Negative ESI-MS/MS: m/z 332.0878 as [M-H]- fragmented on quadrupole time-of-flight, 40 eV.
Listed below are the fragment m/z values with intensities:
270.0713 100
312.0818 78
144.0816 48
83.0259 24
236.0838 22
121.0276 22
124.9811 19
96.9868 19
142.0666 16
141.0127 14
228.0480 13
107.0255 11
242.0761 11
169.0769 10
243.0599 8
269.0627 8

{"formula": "C16H16FN3O2S", "smiles": "CC(=O)Nc1nc(C(=O)N2CCC(F)(c3ccccc3)C2)cs1"}
